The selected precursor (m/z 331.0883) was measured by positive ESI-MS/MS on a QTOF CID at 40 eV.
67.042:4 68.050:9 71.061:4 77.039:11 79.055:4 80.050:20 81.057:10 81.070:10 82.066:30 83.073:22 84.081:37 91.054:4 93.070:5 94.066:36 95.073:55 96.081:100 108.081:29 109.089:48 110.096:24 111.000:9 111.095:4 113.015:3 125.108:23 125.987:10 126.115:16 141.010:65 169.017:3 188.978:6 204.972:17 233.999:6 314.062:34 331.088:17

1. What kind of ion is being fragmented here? [M+H]+
2. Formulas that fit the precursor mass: C14H19ClN2O3S (+1.6 ppm), C13H24Cl2O3S (-3.9 ppm), C9H19N2O9P (-5.4 ppm), C9H19FN4O4S2 (-6.5 ppm), C12H18ClF3N2OS (+9.0 ppm); 84 CHNOPSFCl formulas within 10 ppm
3. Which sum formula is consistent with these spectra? C14H19ClN2O3S
4. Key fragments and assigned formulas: 141.010 C7H6ClO+; 96.081 C6H10N+; 95.073 C6H9N+
5. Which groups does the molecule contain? methoxy, secondary amine, sulfonamide, benzene ring, piperidine, pyrrolidine, aryl chloride
6. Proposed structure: COc1ccc(Cl)c(S(=O)(=O)N2CCCC3CNCC32)c1
